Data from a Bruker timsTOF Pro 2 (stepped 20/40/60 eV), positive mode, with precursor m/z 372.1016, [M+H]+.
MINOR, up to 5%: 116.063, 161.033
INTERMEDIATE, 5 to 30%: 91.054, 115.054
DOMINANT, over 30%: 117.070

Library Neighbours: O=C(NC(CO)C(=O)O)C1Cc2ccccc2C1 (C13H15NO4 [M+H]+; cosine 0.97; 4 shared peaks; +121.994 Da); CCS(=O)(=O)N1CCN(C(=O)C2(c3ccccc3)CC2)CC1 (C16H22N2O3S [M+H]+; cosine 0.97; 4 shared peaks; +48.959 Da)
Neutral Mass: 371.0940
Formula: C18H17N3O4S
Fragments: 117.070 C9H9+, 115.054 C9H7+, 91.054 C7H7+
Smiles: CN(C1Cc2ccccc2C1)S(=O)(=O)c1ccc2[nH]c(=O)[nH]c(=O)c2c1
